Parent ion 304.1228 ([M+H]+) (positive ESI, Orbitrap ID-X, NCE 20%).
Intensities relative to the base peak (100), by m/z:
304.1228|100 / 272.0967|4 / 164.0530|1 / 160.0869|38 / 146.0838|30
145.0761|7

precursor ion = C14H18N5OS+
fragments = 272.0967 C13H14N5S+
neutral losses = CH4O (methanol) to 272.0967
formula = C14H17N5OS
groups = methoxy; aniline nitrogen; benzene ring
smiles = COCCc1nnc2sc(-c3ccc(N(C)C)cc3)nn12
